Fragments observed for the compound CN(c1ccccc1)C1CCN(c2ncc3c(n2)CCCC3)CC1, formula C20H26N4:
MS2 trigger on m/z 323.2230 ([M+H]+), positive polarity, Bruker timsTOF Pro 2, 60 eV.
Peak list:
large [above 30% of base peak] | 133.077 [C8H9N2+] 162.103 [C9H12N3+] 188.119 [C11H14N3+]
medium [5-30%] | 79.055 [C6H7+] 105.045 [C6H5N2+] 116.050 [C8H6N+] 135.092 [C8H11N2+] 160.088 [C9H10N3+] 174.103 [C10H12N3+]
small [below 5%] | 77.040 [C6H5+] 91.055 [C7H7+] 106.066 [C7H8N+] 150.103 [C8H12N3+] 172.088 [C10H10N3+] 176.119 [C10H14N3+] 186.103 [C11H12N3+] 200.119 [C12H14N3+] 214.135 [C13H16N3+] 216.150 [C13H18N3+]
